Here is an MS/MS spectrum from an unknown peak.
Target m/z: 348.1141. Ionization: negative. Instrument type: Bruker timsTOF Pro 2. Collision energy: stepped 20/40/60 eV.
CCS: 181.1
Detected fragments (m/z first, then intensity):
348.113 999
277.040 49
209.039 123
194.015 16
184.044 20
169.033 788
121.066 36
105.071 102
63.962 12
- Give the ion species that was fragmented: [M-H]-
- Provide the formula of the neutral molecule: C15H19N5O3S
- Please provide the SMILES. n1n[nH]c(NS(=O)(=O)c2cccc(CC)c2)c1C(=O)N1CCCC1
